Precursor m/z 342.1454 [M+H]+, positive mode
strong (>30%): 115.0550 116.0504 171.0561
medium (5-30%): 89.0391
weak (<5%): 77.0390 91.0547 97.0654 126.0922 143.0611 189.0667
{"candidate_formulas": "C18H19N3O4 (+1.7 ppm), C13H25F2N3OS2 (-7.6 ppm), C15H20F5NO2 (-9.7 ppm); 54 CHNOPSFCl formulas within 10 ppm", "formula": "C18H19N3O4", "fragments": "171.0561 C10H7N2O+; 143.0611 C9H7N2+; 126.0922 C7H12NO+; 116.0504 C8H6N+; 89.0391 C7H5+; 77.0390 C6H5+", "diagnostic_ions": "77.0390 = phenyl", "smiles": "O=C(c1cc(-c2ccccc2)[nH]n1)N1CC2COCCC2(C(=O)O)C1", "instrument": "Bruker timsTOF Pro 2", "collision_energy": "60 eV", "ccs": "183.4"}
